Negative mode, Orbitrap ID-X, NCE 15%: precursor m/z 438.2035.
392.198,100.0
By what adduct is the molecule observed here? [M+HCOO]-. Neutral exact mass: 393.2052. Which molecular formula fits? C23H27N3O3. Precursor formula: C24H28N3O5-. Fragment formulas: 392.198 C23H26N3O3-. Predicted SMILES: O=C(NC1CCN(C(=O)CCc2ccccc2)CC1)c1cc(C2CC2)[nH]c(=O)c1.
